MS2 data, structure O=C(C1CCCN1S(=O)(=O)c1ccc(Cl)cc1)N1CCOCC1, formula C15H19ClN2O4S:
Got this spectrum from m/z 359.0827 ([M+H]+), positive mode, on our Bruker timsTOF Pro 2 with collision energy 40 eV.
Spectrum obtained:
110.9999 735 C6H4Cl+
139.0062 101
174.9623 999 C6H4ClO2S+
244.0198 386 C10H11ClNO2S+
CCS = 177.5
